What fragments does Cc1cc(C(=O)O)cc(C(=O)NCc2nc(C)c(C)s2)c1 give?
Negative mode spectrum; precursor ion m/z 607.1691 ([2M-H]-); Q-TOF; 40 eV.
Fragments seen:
134.0609:224[C8H8NO-] 173.0720:25 259.0920:90[C14H15N2OS-] 303.0808:999[C15H15N2O3S-]
Collision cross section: 246.8
